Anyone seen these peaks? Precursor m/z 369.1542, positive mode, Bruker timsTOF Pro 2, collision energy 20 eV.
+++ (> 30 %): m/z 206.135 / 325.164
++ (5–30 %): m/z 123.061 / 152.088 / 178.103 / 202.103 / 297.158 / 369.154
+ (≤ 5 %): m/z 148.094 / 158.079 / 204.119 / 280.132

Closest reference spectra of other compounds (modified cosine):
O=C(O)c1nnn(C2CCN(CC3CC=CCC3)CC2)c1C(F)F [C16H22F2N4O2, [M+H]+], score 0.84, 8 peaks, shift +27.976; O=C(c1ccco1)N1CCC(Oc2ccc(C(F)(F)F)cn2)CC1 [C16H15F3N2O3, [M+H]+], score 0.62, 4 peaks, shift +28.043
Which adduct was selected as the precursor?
[M+H]+
Predicted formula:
C17H19F3N4O2
What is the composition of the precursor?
C17H20F3N4O2+
Major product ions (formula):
325.164 C16H20F3N4+; 204.119 C13H15FN+; 178.103 C11H13FN+
Suggested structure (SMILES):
O=C(O)c1nnn(C2CCN(CCc3cccc(F)c3)CC2)c1C(F)F
